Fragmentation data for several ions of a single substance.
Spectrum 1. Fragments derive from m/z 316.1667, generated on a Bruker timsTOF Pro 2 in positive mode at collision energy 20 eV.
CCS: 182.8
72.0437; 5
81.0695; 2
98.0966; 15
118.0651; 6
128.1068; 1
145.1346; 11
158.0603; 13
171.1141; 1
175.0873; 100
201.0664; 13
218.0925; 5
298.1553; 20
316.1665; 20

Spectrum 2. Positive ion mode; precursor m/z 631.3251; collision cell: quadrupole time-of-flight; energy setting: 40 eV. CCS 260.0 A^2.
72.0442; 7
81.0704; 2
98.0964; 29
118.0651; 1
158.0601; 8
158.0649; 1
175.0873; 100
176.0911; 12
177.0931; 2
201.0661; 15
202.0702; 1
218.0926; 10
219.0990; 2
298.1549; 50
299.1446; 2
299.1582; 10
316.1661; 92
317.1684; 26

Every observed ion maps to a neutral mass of 315.1594 from 316.1667 as [M+H]+, 315.1589 from 631.3251 as [2M+H]+.
formula	C17H21N3O3
fragments	from the [2M+H]+ precursor, 316.1661 C17H22N3O3+; 298.1549 C17H20N3O2+; 201.0661 C11H9N2O2+; 175.0873 C10H11N2O+; 98.0964 C6H12N+
smiles	O=C(NCc1cc(-c2ccccc2)no1)NC1CCC(O)CC1
name	1-(4-hydroxycyclohexyl)-3-[(3-phenyl-1,2-oxazol-5-yl)methyl]urea
